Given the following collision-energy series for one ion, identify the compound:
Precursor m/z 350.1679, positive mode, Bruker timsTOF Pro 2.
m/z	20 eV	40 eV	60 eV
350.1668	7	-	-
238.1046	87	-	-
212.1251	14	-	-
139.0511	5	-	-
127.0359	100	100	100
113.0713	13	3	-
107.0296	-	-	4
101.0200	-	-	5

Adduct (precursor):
[M+H]+
Elemental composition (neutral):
C18H21F2N3O2
Translate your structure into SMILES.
Cc1cc(CNC(=O)N(Cc2cc(F)ccc2F)C2CCCC2)no1
